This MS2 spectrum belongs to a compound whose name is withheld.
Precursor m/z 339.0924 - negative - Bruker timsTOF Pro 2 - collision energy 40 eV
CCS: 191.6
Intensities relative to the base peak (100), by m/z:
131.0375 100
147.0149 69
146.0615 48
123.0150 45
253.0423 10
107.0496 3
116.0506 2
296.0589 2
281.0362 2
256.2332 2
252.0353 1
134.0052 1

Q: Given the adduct [M-H]-, what is the neutral mass? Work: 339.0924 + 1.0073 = 340.0997 Da.
91 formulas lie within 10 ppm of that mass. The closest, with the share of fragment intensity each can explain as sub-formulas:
C9H18ClFN8OS 0.0 ppm, 93%
C17H16N4O2S +0.8 ppm, 93%
C14H17FN4O3S -2.5 ppm, 93%
C15H21N2O3PS -4.0 ppm, 93%
C16H21ClN2O2S -4.6 ppm, 93%
Fragment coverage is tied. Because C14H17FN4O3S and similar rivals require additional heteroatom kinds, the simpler C17H16N4O2S is chosen (+0.8 ppm; RDBE 12).
Diagnostic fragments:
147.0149 C8H5NS-, loss of C9H10N3O2
123.0150 C6H5NS-, loss of C11H10N3O2
107.0496 C7H7O-, loss of C10H8N4OS
Best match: c1c(OC)cccc1-n1cc(C(=O)Nc2ccc(SC)cc2)nn1 [C17H16N4O2S]
